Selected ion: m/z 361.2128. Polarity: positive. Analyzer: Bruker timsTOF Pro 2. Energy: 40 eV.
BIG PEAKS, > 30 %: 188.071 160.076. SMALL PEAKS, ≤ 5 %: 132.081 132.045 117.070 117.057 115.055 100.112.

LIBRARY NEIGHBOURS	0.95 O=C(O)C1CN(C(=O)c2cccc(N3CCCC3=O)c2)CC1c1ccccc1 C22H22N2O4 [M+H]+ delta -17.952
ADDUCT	[M+H]+
FORMULA	C20H28N2O4
FRAGMENTS	188.071 C11H10NO2+, 160.076 C10H10NO+, 100.112 C6H14N+
GROUPS	ester, amide, lactam, benzene ring
SMILES	CC(OC(=O)c1cccc(N2CCCC2=O)c1)C(=O)N(C(C)C)C(C)C
